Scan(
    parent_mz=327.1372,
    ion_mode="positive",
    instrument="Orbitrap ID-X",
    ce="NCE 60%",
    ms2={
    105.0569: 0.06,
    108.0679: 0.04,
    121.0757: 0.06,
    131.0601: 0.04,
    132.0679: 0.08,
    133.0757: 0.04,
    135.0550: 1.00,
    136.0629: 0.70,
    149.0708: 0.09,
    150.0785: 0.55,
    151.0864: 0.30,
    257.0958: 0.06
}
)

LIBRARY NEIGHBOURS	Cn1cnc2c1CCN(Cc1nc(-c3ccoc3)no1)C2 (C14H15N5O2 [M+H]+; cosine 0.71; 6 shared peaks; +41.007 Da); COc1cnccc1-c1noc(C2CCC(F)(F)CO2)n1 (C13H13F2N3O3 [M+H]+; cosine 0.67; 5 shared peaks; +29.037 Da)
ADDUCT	[M+H]+
NEUTRAL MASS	326.1300
FORMULA	C15H22N2O4S
PRECURSOR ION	C15H23N2O4S+
FRAGMENTS	150.0785 C8H10N2O+, 136.0629 C7H8N2O+, 135.0550 C7H7N2O+
SMILES	CC(C)S(=O)(=O)Nc1ccc2c(c1)OCC(C)(C)C(=O)N2C
